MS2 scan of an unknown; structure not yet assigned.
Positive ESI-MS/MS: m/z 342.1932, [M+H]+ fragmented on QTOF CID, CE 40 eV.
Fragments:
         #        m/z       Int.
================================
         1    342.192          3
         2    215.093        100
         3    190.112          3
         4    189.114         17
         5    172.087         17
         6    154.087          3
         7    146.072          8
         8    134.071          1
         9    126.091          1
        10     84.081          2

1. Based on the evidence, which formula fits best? C18H23N5O2
2. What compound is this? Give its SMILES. CN1CCCCC(C(=O)NC2CN(c3nc4ccccc4[nH]3)C2)C1=O
